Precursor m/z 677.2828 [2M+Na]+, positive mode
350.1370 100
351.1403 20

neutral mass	327.1471
formula	C19H21NO4
instrument	Bruker timsTOF Pro 2
collision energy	20 eV
ccs	251.3
